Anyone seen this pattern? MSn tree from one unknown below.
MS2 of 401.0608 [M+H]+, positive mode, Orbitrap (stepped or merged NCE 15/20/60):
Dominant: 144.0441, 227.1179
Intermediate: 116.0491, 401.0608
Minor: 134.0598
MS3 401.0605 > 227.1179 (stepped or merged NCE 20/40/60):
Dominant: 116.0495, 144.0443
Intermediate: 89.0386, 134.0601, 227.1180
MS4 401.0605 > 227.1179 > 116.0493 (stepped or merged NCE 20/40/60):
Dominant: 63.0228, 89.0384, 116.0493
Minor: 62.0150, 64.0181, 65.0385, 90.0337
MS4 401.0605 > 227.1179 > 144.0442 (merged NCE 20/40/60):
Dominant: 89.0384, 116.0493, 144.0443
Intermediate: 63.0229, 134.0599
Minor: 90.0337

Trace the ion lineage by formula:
C18H18BrN4O2+ -(C4H3BrN2O)-> C14H15N2O+ -(C6H9NO)-> C8H6N+
C18H18BrN4O2+ -(C4H3BrN2O)-> C14H15N2O+ -(C5H9N)-> C9H6NO+
1. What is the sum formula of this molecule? C18H17BrN4O2
2. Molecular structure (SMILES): O=C(c1cc2ccccn2c1)N1CCCC(Oc2ncc(Br)cn2)C1
